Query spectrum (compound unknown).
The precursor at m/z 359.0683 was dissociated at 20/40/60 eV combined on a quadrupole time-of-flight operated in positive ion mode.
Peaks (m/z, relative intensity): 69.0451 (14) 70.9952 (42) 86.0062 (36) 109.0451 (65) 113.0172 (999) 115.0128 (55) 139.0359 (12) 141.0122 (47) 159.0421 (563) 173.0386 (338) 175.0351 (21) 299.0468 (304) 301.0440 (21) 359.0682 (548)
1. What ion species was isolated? [M+H]+
2. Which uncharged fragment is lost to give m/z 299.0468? C2H4O2
3. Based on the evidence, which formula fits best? C15H13F3N2O3S
4. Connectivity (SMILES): COC(=O)Cc1csc(NC(=O)Cc2cccc(C(F)(F)F)c2)n1
